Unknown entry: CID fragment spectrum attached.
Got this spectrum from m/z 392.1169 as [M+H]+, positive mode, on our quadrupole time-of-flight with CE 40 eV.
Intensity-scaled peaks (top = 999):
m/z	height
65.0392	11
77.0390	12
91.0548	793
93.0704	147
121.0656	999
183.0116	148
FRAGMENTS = 183.0116 C8H7O3S+, 121.0656 C8H9O+, 93.0704 C7H9+, 91.0548 C7H7+
FORMULA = C19H21NO6S
RDBE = 10
SMILES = COc1ccccc1CNC(=O)CCS(=O)(=O)c1ccc2c(c1)OCCO2
